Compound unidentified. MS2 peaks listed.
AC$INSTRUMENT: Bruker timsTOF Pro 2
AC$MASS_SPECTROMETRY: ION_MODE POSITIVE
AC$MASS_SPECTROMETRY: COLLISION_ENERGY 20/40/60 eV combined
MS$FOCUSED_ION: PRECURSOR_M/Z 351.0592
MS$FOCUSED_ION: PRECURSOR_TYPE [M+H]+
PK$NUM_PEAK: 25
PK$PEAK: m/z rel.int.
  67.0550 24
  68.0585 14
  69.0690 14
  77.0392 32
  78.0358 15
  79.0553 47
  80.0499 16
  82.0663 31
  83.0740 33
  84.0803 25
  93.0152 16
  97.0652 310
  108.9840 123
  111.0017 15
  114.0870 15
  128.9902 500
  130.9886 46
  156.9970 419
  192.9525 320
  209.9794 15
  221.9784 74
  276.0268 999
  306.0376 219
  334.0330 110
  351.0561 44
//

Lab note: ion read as [M+H]+, so M = 351.0592 - 1.0073 = 350.0519 Da.
Accurate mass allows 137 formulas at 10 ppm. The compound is C13H16ClFN2O4S (+4.5 ppm, 6 rings plus double bonds).
Fragments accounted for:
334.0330 C13H14ClFNO4S+, loss of ammonia (H3N)
306.0376 C12H14ClFNO3S+, loss of formamide (or NH3 + CO) (CH3NO)
276.0268 C11H12ClFNO2S+, loss of C2H5NO2
192.9525 C6H3ClFO2S+, loss of C7H14N2O2
128.9902 C6H3ClF+, loss of C7H14N2O4S
108.9840 C6H2Cl+, loss of C7H15FN2O4S
97.0652 C6H9O+, loss of C7H8ClFN2O3S
Substructure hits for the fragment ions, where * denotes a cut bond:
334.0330 *C(=O)C1(CNS(=O)(=O)c2ccc(F)c(Cl)c2)CCOCC1
306.0376 *C1(CNS(=O)(=O)c2ccc(F)c(Cl)c2)CCOCC1
192.9525 *S(=O)(=O)c1ccc(F)c(Cl)c1
128.9902 *c1ccc(F)c(Cl)c1
Formula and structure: C13H16ClFN2O4S; NC(=O)C1(CNS(=O)(=O)c2ccc(F)c(Cl)c2)CCOCC1
